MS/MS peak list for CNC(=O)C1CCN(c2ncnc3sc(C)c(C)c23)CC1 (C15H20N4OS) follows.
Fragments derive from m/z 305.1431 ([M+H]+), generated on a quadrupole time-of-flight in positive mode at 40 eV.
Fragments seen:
+++ (> 30 %): 192.060 | ++ (5–30 %): 246.107, 274.102, 218.076, 163.034, 180.060, 256.091, 244.091, 305.144, 126.092
Collision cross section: 169.9
